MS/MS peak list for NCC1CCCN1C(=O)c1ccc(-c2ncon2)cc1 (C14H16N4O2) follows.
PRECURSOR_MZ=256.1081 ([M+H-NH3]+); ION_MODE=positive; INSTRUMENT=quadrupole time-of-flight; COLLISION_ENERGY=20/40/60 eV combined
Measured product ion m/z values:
74.0158;3 75.0232;6 76.0197;3 102.0343;62 120.0451;4 130.0293;100 213.1032;8
